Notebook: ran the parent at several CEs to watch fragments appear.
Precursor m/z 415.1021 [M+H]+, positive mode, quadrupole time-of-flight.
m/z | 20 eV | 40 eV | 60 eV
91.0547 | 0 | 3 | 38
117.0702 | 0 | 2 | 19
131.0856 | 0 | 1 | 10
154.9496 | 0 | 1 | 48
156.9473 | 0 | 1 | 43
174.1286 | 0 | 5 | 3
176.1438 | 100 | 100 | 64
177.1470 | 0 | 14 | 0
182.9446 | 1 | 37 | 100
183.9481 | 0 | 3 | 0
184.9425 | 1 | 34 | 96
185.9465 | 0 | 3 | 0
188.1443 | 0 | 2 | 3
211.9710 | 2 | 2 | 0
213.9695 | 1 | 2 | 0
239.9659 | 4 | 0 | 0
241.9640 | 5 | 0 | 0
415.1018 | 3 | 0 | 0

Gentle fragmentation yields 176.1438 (C12H18N+) as the main ion, while stronger fragmentation makes 182.9446 (C7H4BrO+) the main ion.
Molecular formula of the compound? C21H23BrN2O2. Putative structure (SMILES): O=C(NCC(=O)N1CCC(Cc2ccccc2)CC1)c1ccc(Br)cc1. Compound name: N-[2-(4-benzylpiperidin-1-yl)-2-oxoethyl]-4-bromobenzamide.
